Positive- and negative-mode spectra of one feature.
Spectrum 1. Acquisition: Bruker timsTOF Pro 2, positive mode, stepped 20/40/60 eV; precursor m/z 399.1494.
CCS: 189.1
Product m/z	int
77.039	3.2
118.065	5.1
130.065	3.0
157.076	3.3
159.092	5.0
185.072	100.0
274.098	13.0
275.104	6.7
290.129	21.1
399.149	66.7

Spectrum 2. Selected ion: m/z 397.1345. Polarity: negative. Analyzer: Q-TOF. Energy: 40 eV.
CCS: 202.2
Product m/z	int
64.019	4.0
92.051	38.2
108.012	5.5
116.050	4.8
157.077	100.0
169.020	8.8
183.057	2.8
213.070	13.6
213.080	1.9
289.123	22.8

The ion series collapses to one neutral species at 398.1421 from 399.1494 as [M+H]+; 398.1418 from 397.1345 as [M-H]-.
Formula	C20H22N4O3S
Fragments	from the [M-H]- precursor, 213.070 C9H13N2O2S-, 157.077 C10H9N2-, 116.050 C8H6N-, 108.012 C2H6NO2S-, 64.019 C4H2N-
Smiles	Cc1ccc(NC(=O)c2cnn(-c3ccccc3)c2C)cc1S(=O)(=O)N(C)C
